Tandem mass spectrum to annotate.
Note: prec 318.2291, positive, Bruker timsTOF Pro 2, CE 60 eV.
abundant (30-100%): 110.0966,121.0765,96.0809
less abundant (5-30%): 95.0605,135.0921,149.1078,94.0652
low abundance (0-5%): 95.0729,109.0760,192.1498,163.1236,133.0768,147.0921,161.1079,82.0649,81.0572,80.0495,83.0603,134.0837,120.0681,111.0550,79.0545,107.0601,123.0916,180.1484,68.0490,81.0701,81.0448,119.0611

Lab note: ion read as [M+H]+, so M = 318.2291 - 1.0073 = 317.2218 Da.
Accurate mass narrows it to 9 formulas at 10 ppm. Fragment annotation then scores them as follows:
C17H27N5O +0.8 ppm, 95%
C14H28FN5O2 -2.8 ppm, 66%
C15H32N3O2P -4.4 ppm, 66%
C17H32FNOS +9.3 ppm, 56%
C14H31N5OS -9.8 ppm, 64%
Formula C17H27N5O matches the most product ion signal (+0.8 ppm, 7 rings plus double bonds).
Fragment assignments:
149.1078 C9H13N2+, loss of C8H15N3O
135.0921 C8H11N2+, loss of C9H17N3O
121.0765 C7H9N2+, loss of C10H19N3O
110.0966 C7H12N+, loss of C10H16N4O
96.0809 C6H10N+, loss of C11H18N4O
95.0605 C5H7N2+, loss of C12H21N3O
94.0652 C6H8N+, loss of C11H20N4O
Correct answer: CN(CCC#N)C(=O)CCN1CCCC(Cc2nccn2C)C1 with formula C17H27N5O
